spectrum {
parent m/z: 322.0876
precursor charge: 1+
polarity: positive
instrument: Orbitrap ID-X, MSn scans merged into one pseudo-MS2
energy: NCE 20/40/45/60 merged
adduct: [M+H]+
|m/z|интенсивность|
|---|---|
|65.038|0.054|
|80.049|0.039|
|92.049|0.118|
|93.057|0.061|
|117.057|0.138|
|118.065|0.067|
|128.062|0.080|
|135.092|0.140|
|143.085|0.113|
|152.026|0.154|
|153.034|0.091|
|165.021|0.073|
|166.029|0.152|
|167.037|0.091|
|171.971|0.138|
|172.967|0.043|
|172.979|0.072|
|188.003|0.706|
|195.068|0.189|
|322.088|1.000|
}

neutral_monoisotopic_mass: 321.0800
Assigned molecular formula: C16H17Cl2N3
Best-matching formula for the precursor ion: C16H18Cl2N3+
Formula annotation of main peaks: 195.068 C10H12ClN2+; 188.003 C8H8Cl2N+; 152.026 C8H7ClN+
Tentative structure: Clc1cccc(N2CCN(Cc3ccncc3)CC2)c1Cl
